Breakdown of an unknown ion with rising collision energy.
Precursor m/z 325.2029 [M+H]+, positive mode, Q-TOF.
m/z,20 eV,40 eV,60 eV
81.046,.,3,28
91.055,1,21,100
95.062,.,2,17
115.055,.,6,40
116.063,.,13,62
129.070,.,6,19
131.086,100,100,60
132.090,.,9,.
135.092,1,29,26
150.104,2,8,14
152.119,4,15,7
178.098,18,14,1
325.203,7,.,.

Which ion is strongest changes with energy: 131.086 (C10H11+) at the low end, 91.055 (C7H7+) at the high end.
{"fragments": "178.098 C9H12N3O+, 152.119 C8H14N3+, 150.104 C8H12N3+, 135.092 C8H11N2+, 131.086 C10H11+, 129.070 C10H9+, 116.063 C9H8+, 115.055 C9H7+", "formula": "C19H24N4O", "smiles": "O=C(NCc1ccc(C2CC2)cc1)N1CCC(c2ccn[nH]2)CC1"}
